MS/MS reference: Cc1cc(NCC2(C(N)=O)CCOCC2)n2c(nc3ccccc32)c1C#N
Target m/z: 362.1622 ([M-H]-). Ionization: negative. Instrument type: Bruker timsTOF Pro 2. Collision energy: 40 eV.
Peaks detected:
98.0608(10)
108.0458(3)
110.0607(4)
126.0556(19)
128.0713(63)
156.0566(9)
206.0726(13)
220.0748(7)
221.0830(58)
233.0831(48)
234.0907(100)
235.0981(52)
250.1097(17)
317.1407(5)
344.1514(6)
362.1614(58)
Ion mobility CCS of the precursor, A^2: 190.9
